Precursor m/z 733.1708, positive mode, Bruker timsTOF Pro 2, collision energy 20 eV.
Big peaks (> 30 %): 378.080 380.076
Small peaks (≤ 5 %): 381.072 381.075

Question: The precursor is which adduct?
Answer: [2M+Na]+
Question: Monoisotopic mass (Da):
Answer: 355.0899
Question: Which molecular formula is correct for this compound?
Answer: C16H16ClF2N3O2
Question: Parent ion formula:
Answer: C32H32Cl2F4N6NaO4+
